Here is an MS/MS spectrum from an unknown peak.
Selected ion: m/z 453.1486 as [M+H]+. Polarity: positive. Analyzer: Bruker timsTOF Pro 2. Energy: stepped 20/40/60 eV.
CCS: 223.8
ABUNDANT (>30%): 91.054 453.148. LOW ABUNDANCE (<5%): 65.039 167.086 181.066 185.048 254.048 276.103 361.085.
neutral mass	452.1406
precursor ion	C24H25N2O5S+
fragments	254.048 C11H12NO4S+; 91.054 C7H7+
diagnostic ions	91.054 = benzyl/tropylium
formula	C24H24N2O5S
rdbe	14
groups	amide, sulfonamide, benzene ring, morpholine
smiles	O=S(=O)(c1cccc(C(=O)Nc2ccc(OCc3ccccc3)cc2)c1)N1CCOCC1
